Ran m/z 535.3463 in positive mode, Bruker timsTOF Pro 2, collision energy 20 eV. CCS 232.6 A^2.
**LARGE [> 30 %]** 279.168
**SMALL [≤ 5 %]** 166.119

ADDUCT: [2M+Na]+
FORMULA: C13H24N2O3
